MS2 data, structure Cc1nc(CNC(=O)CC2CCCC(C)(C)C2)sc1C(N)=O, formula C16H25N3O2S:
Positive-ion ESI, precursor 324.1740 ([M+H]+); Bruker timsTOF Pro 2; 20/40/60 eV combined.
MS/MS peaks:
    69.071, 0.12 = C5H9+
    72.004, 0.02
    83.061, 0.02
    83.086, 0.11 = C6H11+
    112.022, 0.05 = C5H6NS+
    125.133, 0.10 = C9H17+
    127.033, 0.10 = C5H7N2S+
    153.128, 0.10 = C10H17O+
    155.028, 0.72 = C6H7N2OS+
    172.054, 1.00 = C6H10N3OS+
    324.175, 0.67 = C16H26N3O2S+
